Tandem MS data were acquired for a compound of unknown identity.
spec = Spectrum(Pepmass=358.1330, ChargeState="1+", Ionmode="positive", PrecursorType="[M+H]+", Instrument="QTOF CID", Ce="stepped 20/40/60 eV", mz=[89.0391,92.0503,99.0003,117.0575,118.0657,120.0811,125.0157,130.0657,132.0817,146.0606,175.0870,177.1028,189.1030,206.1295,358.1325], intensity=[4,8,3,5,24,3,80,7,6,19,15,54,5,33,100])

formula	C19H20ClN3O2
groups	amide, lactam, benzene ring, pyridine, aryl chloride
smiles	CN1C(=O)CC(CNC(=O)Cc2ccccc2Cl)C1c1cccnc1
